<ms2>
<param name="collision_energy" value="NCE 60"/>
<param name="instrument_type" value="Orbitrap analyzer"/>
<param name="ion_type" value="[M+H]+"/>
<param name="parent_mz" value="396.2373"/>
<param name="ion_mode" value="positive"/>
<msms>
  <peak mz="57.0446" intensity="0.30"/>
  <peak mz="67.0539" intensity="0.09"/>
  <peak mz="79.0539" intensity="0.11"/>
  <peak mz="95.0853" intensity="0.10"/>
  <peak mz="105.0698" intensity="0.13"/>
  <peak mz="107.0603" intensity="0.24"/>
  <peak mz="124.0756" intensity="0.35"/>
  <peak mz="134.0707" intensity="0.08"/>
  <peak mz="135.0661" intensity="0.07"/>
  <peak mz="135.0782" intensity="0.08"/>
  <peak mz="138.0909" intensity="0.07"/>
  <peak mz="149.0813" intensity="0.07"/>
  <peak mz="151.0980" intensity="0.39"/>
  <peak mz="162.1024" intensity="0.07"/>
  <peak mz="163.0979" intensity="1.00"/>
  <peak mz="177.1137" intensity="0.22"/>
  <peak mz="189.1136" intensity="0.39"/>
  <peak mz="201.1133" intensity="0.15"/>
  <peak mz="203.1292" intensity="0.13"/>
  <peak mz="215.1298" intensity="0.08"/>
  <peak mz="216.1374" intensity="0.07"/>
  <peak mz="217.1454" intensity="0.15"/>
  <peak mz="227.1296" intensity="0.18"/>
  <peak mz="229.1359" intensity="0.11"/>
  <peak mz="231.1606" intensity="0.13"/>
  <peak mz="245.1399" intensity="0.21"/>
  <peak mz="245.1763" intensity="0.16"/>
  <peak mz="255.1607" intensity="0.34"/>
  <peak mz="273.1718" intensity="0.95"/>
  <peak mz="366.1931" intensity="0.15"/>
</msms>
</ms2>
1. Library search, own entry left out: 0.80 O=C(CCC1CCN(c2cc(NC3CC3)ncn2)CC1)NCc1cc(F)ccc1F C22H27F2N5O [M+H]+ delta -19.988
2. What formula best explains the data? C22H29N5O2
3. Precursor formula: C22H30N5O2+
4. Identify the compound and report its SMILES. COc1cccc(NC(=O)CCC2CCN(c3cc(NC4CC4)ncn3)CC2)c1
